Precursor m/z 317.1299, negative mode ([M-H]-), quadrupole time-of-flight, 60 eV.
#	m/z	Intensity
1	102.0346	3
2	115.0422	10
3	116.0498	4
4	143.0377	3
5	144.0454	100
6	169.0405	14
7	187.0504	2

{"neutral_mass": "318.1368", "candidate_formulas": "C20H18N2O2 (+1.1 ppm), C10H16F2N8O2 (+2.4 ppm), C10H24FN2O6P (+5.0 ppm), C11H25Cl2FN4O (-5.6 ppm), C15H24FO4P (-7.7 ppm); 44 CHNOPSFCl formulas within 10 ppm", "formula": "C20H18N2O2", "smiles": "CC1Cc2ccccc2C1NC(=O)c1c[nH]c2ccccc2c1=O"}
